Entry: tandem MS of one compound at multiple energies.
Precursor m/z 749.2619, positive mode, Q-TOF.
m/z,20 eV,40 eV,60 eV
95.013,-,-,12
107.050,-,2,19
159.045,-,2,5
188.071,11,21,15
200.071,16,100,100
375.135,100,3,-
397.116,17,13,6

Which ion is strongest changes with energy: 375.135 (C22H19N2O4+) at the low end, 200.071 (C12H10NO2+) at the high end.
Q: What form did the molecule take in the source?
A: [2M+H]+
Q: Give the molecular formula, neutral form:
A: C22H18N2O4
Q: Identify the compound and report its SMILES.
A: O=C(NCc1ccc(NC(=O)c2ccco2)cc1)C1=Cc2ccccc2OC1
